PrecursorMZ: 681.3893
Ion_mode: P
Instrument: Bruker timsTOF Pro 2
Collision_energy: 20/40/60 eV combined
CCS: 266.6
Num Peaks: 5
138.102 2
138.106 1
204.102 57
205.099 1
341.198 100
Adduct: [2M+H]+
Formula: C19H24N4O2
Precursor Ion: C38H49N8O4+
Fragments: 341.198 C19H25N4O2+; 204.102 C12H14NO2+
Smiles: O=C(O)C1CN(Cc2nnc3n2CCCCC3)CC1c1ccccc1
